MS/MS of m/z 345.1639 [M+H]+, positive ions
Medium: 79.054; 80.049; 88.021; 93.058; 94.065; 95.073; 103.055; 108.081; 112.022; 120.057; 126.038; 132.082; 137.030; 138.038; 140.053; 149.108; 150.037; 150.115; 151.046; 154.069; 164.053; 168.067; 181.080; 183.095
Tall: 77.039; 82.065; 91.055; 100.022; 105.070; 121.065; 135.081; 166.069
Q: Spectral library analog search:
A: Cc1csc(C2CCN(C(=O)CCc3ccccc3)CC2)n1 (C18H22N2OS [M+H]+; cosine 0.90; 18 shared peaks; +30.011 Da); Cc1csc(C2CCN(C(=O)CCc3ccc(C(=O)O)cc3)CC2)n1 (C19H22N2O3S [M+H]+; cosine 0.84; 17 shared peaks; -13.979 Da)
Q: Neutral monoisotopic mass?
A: 344.1558
Q: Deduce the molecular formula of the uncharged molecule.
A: C19H24N2O2S
Q: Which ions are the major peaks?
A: 166.069 C9H12NS+; 121.065 C8H9O+; 105.070 C8H9+
Q: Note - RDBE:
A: 9
Q: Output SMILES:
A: COc1cccc(CCC(=O)N2CCC(c3nc(C)cs3)CC2)c1
Q: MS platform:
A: Bruker timsTOF Pro 2
Q: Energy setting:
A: 60 eV
Q: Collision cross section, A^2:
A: 174.0
